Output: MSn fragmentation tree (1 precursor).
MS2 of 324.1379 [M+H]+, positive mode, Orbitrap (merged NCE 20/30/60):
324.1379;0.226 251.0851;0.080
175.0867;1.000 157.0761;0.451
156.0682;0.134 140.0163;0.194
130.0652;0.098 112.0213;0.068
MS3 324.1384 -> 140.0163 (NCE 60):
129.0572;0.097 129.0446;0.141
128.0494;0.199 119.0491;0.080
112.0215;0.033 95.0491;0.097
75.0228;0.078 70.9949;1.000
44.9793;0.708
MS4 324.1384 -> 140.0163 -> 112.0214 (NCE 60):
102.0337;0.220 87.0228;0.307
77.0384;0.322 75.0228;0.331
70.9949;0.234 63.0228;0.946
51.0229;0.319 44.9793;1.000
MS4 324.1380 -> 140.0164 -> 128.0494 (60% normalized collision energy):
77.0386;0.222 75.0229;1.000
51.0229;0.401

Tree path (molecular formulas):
C15H22N3O3S+ -(C9H16N2O2)-> C6H6NOS+ -(CO)-> C5H6NS+
From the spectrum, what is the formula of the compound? C15H21N3O3S. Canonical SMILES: CS(=O)(=O)C1CCN(C(=O)c2cccnc2N2CCCC2)C1.
